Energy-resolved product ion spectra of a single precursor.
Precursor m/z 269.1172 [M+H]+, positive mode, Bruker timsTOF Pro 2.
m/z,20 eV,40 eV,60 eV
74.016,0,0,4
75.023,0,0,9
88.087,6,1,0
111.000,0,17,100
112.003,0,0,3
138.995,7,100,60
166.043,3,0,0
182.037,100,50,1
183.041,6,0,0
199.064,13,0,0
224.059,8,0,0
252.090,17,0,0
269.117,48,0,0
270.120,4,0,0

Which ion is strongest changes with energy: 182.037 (C9H9ClNO+) at the low end, 111.000 (C6H4Cl+) at the high end.
Interpreted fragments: 252.090 C12H15ClN3O+; 182.037 C9H9ClNO+; 138.995 C7H4ClO+; 111.000 C6H4Cl+. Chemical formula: C12H17ClN4O. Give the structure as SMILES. CCNC(N)=NCCNC(=O)c1ccc(Cl)cc1. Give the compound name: N-(2-{[amino(ethylamino)methylidene]amino}ethyl)-4-chlorobenzamide.
